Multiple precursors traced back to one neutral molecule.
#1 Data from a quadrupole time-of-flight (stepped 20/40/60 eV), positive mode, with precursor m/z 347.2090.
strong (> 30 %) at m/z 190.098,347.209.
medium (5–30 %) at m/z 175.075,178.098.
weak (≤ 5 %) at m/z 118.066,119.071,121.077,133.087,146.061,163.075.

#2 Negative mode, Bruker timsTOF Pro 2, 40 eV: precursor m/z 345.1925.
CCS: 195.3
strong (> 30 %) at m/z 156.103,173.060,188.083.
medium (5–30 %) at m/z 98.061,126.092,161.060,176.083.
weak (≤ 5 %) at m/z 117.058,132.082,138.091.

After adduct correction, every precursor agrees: 346.2017 from 347.2090 as [M+H]+, 346.1998 from 345.1925 as [M-H]-.
{"formula": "C18H26N4O3", "fragments": "from the [M-H]- precursor, 188.083 C10H10N3O-, 176.083 C9H10N3O-, 156.103 C8H14NO2-, 126.092 C7H12NO-, 98.061 C5H8NO-", "smiles": "CCC1CC(C(=O)NCc2c(C)nc3c(c2C)c(=O)[nH]n3C)CCO1", "name": "2-ethyl-N-({1,4,6-trimethyl-3-oxo-1H,2H,3H-pyrazolo[3,4-b]pyridin-5-yl}methyl)oxane-4-carboxamide"}
